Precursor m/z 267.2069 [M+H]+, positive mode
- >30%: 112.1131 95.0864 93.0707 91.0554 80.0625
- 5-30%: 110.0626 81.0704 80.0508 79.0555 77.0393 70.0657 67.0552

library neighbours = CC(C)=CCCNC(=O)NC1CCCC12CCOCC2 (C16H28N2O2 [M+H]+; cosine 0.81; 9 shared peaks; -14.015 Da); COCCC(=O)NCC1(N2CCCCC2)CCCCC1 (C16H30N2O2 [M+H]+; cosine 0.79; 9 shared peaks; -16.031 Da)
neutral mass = 266.1994
formula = C15H26N2O2
rdbe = 4
smiles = C1N(C(=O)NCC2=CCCCC2)CCC(O)C1(C)C
instrument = Bruker timsTOF Pro 2
collision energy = 60 eV
ccs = 166.6
